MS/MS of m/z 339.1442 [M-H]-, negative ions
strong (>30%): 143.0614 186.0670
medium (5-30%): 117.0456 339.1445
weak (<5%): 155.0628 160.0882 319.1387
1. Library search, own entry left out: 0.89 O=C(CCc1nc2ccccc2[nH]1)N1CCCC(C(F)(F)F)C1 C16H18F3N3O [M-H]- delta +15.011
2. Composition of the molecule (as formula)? C16H19F3N4O
3. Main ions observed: 186.0670 C10H8N3O-; 143.0614 C9H7N2-; 117.0456 C7H5N2-
4. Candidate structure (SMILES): CC(NC(=O)N1CCCC(C(F)(F)F)C1)c1nc2ccccc2[nH]1
5. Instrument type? Bruker timsTOF Pro 2
6. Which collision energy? stepped 20/40/60 eV
7. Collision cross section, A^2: 179.9
